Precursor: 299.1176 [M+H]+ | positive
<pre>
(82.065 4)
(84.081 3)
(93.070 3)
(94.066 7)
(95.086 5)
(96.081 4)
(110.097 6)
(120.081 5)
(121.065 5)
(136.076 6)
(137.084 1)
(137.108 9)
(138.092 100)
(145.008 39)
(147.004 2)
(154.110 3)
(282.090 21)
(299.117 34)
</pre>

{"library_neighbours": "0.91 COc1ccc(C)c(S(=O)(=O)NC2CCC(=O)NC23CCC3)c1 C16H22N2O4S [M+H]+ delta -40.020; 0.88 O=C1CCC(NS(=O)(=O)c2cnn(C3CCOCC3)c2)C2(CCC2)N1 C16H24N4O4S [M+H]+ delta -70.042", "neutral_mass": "298.1100", "formula": "C12H18N4O3S", "smiles": "Cn1cc(S(=O)(=O)NC2CCC(=O)NC23CCC3)cn1", "name": "1-methyl-N-{6-oxo-5-azaspiro[3.5]nonan-9-yl}-1H-pyrazole-4-sulfonamide", "instrument": "Bruker timsTOF Pro 2", "collision_energy": "20 eV", "ccs": "166.6"}
